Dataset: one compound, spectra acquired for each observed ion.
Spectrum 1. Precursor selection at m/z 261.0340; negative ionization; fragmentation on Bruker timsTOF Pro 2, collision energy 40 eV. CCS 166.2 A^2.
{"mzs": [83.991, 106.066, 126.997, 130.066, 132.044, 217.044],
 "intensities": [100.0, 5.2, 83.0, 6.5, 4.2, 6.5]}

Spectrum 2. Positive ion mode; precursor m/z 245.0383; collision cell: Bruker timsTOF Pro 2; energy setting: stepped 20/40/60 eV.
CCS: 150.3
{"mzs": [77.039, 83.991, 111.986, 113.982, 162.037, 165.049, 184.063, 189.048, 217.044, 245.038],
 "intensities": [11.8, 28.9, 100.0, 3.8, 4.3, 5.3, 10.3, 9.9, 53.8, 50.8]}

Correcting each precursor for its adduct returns 262.0413 from 261.0340 as [M-H]-; 262.0416 from 245.0383 as [M+H-H2O]+.
1. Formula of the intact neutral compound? C12H10N2O3S
2. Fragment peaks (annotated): from the [M+H-H2O]+ precursor, 217.044 C11H9N2OS+; 189.048 C10H9N2S+; 111.986 C4H2NOS+; 83.991 C3H2NS+; 77.039 C6H5+
3. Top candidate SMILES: Cc1ccc(NC(=O)c2cscn2)cc1C(=O)O
